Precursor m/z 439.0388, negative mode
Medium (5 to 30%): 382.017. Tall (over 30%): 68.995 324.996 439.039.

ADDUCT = [M-H]-
CANDIDATE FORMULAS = C14H10F2N8O5S (-0.5 ppm), C15H18ClFN2O8S (+1.0 ppm), C18H15Cl2FN4O4 (+1.4 ppm), C16H11ClF6N4O2 (-3.2 ppm); 183 CHNOPSFCl formulas within 5 ppm
FORMULA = C16H11ClF6N4O2
FRAGMENTS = 382.017 C14H7ClF6N3O-; 68.995 CF3-
SMILES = Cn1c2c(c(=O)n(C)c1=O)C(C(F)(F)F)(C(F)(F)F)N=C(c1ccc(Cl)cc1)N2
INSTRUMENT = Orbitrap ID-X
COLLISION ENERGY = NCE 30
